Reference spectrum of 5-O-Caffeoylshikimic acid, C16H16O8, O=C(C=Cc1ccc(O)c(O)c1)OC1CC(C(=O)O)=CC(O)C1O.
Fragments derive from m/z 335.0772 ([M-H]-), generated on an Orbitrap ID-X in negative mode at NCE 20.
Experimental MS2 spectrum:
≤ 5 %	267.065 [C16H11O4-] / 111.044 [C6H7O2-]
5–30 %	135.044 [C8H7O2-] / 161.024 [C9H5O3-]
> 30 %	179.034 [C9H7O4-] / 335.076 [C16H15O8-]
